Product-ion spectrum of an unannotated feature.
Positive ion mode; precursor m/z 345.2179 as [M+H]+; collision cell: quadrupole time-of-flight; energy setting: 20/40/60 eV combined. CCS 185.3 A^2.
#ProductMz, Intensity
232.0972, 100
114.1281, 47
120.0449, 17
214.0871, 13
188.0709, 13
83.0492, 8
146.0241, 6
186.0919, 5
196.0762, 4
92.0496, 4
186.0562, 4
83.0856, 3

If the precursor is [M+H]+, then M = 345.2179 - 1.0073 = 344.2106 Da.
We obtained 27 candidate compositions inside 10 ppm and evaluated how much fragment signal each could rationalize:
C20H28N2O3 +1.8 ppm, 96%
C10H26F2N8O3 +3.0 ppm, 81%
C15H29ClN6O +4.3 ppm, 80%
C14H29N6O2P +4.8 ppm, 82%
Record: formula C20H28N2O3; mass accuracy +1.8 ppm; RDBE 8; chosen by fragment support.
Main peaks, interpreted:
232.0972 C13H14NO3+, loss of C7H15N
214.0871 C13H12NO2+, loss of C7H17NO
196.0762 C13H10NO+, loss of C7H19NO2
188.0709 C11H10NO2+, loss of C9H19NO
186.0919 C12H12NO+, loss of C8H17NO2
146.0241 C8H4NO2+, loss of C12H25NO
120.0449 C7H6NO+, loss of C13H23NO2
114.1281 C7H16N+, loss of C13H13NO3
83.0492 C5H7O+, loss of C15H22N2O2
We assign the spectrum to N-{2-[cyclohexyl(methyl)carbamoyl]phenyl}oxane-4-carboxamide, formula C20H28N2O3, SMILES CN(C(=O)c1ccccc1NC(=O)C1CCOCC1)C1CCCCC1.
